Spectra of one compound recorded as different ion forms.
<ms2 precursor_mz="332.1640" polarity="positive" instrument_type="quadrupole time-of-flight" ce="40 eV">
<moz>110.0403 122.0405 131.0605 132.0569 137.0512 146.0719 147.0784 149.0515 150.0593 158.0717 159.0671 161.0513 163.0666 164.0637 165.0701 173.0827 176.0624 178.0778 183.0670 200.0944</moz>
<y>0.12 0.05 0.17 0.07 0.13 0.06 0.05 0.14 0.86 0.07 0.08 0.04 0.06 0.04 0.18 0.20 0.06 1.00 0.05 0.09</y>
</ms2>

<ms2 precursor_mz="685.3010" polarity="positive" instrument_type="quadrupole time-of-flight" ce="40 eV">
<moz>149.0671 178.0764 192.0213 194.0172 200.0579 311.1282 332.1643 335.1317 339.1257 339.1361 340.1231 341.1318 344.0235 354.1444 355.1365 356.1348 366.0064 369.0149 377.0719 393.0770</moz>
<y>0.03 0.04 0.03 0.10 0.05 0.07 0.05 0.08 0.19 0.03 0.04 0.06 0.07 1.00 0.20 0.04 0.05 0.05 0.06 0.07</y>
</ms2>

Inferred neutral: 331.1567 from 332.1640 as [M+H]+; 331.1559 from 685.3010 as [2M+Na]+
1. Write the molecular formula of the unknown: C15H18FN7O
2. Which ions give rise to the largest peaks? from the [2M+Na]+ precursor, 354.1444 C15H18FN7NaO+, 149.0671 C6H10N2NaO+
3. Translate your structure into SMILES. CCCCc1nc(CNc2ccc(F)c(-n3nnnc3C)c2)no1
